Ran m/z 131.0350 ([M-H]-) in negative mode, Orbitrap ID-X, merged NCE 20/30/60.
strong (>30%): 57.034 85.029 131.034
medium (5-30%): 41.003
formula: C5H8O4
name: 3-hydroxyoxolane-3-carboxylic acid
smiles: O=C(O)C1(O)CCOC1
